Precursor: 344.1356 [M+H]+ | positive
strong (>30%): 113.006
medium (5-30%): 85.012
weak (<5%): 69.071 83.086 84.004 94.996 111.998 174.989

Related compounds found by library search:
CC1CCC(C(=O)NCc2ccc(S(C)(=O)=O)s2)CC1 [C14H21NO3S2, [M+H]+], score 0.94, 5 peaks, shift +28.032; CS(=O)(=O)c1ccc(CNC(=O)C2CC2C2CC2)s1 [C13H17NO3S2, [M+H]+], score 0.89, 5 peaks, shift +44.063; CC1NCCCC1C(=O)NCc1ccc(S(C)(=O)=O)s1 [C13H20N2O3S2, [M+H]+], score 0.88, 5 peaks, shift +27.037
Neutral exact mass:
343.1276
Candidate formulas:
C16H25NO3S2 (+2.2 ppm), C9H14F5N9 (-2.6 ppm), C19H16F3N3 (-3.8 ppm), C11H23FN3O6P (-7.4 ppm); 59 CHNOPSFCl formulas within 10 ppm
Formula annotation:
C16H25NO3S2
Fragment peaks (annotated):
85.012 C4H5S+; 84.004 C4H4S+
Degrees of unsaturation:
5
Name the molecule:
(1R,3S)-N-[(5-methanesulfonylthiophen-2-yl)methyl]-1,2,2,3-tetramethylcyclopentane-1-carboxamide
Deduced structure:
C(=O)(NCc1ccc(S(C)(=O)=O)s1)C1(C)CCC(C)C1(C)C
Instrument:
Bruker timsTOF Pro 2
Which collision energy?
60 eV
Collision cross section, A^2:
183.7
